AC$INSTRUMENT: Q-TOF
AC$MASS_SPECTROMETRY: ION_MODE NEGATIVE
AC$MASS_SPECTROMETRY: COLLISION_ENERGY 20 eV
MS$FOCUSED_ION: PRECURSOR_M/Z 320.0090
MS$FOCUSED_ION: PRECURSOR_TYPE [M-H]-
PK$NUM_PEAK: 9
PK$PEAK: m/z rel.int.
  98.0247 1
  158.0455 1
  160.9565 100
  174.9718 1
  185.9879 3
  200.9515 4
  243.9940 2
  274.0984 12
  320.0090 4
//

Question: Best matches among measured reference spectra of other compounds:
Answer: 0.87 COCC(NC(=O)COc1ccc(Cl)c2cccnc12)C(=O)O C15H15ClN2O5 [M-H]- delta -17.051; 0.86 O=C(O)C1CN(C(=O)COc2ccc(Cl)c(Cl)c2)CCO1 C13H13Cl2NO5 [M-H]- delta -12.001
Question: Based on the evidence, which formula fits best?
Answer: C12H13Cl2NO5
Question: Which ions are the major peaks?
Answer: 200.9515 C8H3Cl2O2-; 160.9565 C6H3Cl2O-
Question: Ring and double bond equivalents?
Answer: 6
Question: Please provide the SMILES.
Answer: COCC(NC(=O)COc1ccc(Cl)cc1Cl)C(=O)O
Question: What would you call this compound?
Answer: 2-[2-(2,4-dichlorophenoxy)acetamido]-3-methoxypropanoic acid
